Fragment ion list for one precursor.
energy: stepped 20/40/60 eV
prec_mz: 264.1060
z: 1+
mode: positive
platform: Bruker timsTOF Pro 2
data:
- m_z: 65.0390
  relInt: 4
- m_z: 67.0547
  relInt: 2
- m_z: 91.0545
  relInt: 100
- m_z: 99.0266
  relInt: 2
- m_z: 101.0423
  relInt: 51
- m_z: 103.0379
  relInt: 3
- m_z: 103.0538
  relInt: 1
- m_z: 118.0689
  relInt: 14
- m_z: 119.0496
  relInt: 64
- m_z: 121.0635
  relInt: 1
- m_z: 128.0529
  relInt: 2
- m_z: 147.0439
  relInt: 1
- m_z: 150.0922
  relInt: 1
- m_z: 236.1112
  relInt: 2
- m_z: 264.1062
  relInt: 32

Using [M+H]+, the arithmetic 264.1060 - 1.0073 gives 263.0987 Da for M.
Neutral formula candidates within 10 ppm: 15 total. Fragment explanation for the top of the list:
C14H17NO2S +2.8 ppm, 97%
C9H18ClN5S +6.0 ppm, 71%
C7H14FN7OS +8.6 ppm, 96%
Tied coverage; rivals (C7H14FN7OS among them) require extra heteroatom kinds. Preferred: C14H17NO2S, +2.8 ppm, RDBE 7.
Interpreting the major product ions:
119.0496 C8H7O+, loss of C6H11NOS
118.0689 C5H12NS+, loss of C9H6O2
101.0423 C5H9S+, loss of C9H9NO2
91.0545 C7H7+, loss of C7H11NO2S; benzyl/tropylium
65.0390 C5H5+, loss of C9H13NO2S
Assign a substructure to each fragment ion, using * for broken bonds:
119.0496 *C1Cc2ccccc2O1
118.0689 *NCC1CCSC1
101.0423 *CC1CCSC1
91.0545 *Cc1ccccc1*
Result: N-[(thiolan-3-yl)methyl]-2,3-dihydro-1-benzofuran-2-carboxamide | C14H17NO2S | C1c2ccccc2OC1C(=O)NCC1CCSC1
